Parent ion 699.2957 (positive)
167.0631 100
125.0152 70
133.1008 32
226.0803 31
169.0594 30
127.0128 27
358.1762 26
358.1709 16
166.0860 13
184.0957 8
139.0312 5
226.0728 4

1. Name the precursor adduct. [2M+H]+
2. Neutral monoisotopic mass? 349.1445
3. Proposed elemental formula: C19H24ClNO3
4. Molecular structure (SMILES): CC(C)C(NC(=O)C1CC2(CC(C(=O)O)C2)C1)c1ccc(Cl)cc1
5. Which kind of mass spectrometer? Bruker timsTOF Pro 2
6. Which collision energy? 60 eV
7. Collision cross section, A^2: 251.3
